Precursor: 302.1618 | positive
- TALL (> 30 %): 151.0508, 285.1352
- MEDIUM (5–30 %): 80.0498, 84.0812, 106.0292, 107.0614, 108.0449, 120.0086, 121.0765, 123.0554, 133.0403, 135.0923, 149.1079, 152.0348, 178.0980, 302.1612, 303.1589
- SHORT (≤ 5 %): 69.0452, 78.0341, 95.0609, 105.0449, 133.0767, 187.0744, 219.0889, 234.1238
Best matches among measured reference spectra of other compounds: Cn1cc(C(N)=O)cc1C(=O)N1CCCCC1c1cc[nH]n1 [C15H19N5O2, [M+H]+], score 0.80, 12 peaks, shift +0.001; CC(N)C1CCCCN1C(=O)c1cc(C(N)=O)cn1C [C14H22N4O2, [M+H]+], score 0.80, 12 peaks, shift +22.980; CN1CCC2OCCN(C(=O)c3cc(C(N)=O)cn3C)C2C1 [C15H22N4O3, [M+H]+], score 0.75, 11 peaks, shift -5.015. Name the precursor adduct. [M+H]+. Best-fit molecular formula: C15H19N5O2. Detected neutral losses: H3N (ammonia) to 285.1352. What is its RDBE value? 9. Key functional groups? amide; piperidine; imidazole. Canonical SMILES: c1(C(=O)N2CCCCC2c2ncc[nH]2)cc(C(N)=O)cn1C. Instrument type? Bruker timsTOF Pro 2. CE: 20/40/60 eV combined. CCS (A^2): 174.3.
